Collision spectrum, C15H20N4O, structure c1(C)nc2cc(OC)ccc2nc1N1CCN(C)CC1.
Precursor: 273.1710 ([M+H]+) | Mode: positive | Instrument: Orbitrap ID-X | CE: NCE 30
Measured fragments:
273.171 = 12, 216.113 = 100, 84.080 = 6
